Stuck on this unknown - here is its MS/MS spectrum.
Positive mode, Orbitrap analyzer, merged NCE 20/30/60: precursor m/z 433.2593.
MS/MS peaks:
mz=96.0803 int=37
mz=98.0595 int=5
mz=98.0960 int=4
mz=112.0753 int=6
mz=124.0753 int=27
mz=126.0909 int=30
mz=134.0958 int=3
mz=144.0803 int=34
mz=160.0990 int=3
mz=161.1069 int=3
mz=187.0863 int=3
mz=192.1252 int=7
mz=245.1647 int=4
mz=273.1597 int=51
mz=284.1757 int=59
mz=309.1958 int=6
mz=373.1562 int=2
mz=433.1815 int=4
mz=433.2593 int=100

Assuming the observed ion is [M+H]+, M is 433.2593 - 1.0073 = 432.2520 Da.
A 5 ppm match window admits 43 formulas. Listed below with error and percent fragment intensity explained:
C26H32N4O2 -1.2 ppm, 99%
C17H34FN8O2P -1.4 ppm, 99%
C23H33FN4O3 -3.8 ppm, 99%
Rather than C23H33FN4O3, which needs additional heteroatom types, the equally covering C26H32N4O2 is selected (-1.2 ppm, RDBE 13).
Product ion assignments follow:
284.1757 C17H22N3O+, loss of C9H11NO
273.1597 C16H21N2O2+, loss of C10H12N2
192.1252 C11H16N2O+, loss of C15H17N2O
144.0803 C10H10N+, loss of C16H23N3O2
126.0909 C7H12NO+, loss of C19H21N3O
124.0753 C7H10NO+, loss of C19H23N3O
96.0803 C6H10N+, loss of C20H23N3O2
Annotation: Cc1cc(C)cc(NC(=O)CN2CCC(C(=O)NCCc3c[nH]c4ccccc34)CC2)c1, C26H32N4O2
